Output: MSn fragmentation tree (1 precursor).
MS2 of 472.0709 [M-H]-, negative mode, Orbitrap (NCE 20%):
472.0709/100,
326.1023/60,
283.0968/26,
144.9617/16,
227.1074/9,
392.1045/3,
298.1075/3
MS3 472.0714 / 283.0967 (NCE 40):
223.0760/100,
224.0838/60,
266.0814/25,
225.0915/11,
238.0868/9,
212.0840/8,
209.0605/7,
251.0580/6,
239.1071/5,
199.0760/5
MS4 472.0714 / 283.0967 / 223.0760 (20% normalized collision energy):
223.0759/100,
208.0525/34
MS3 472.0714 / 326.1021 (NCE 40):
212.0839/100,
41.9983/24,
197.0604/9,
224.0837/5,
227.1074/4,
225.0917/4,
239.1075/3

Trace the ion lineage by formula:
C24H20Cl2NO5-, minus C7H5Cl2NO gives C17H15O4-, minus C2H4O2 gives C15H11O2-
C24H20Cl2NO5-, minus C6H4Cl2 gives C18H16NO5-
1. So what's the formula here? C24H21Cl2NO5
2. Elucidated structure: COc1cccc(OC)c1-c1ccc(CC(NC(=O)c2c(Cl)cccc2Cl)C(=O)O)cc1
